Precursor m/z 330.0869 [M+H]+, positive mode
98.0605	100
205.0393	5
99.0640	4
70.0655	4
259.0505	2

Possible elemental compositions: C11H21ClNO6P (+0.4 ppm), C14H11F4N3O2 (+2.7 ppm), C14H14F3N3OS (-4.1 ppm), C10H20ClN3O5S (-4.8 ppm); 76 CHNOPSFCl formulas within 10 ppm
State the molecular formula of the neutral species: C14H11F4N3O2
What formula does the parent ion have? C14H12F4N3O2+
Q: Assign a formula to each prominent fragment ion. 98.0605 C5H8NO+; 70.0655 C4H8N+
Notable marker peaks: 70.0655 = pyrrolinium (proline/pyrrolidine immonium)
Unsaturation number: 9
Connectivity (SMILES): C1C(=O)N(C)CC1c1nc(-c2ccc(C(F)(F)F)cc2F)no1
Which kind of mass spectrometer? Bruker timsTOF Pro 2
Collision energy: 40 eV
CCS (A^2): 177.3
